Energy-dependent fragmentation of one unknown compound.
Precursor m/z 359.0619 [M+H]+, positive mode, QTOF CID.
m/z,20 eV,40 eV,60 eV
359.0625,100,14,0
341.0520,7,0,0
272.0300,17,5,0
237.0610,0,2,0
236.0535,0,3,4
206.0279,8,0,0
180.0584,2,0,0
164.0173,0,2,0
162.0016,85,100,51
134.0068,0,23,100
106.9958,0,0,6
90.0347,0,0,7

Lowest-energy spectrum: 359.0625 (C18H16ClN2O2S+) on top. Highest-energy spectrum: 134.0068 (C7H4NS+) on top.
1. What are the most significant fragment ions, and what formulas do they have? 162.0016 C8H4NOS+; 134.0068 C7H4NS+
2. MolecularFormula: C18H15ClN2O2S
3. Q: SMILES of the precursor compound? O=C(c1ccc2ncsc2c1)N1CCOC(c2cccc(Cl)c2)C1
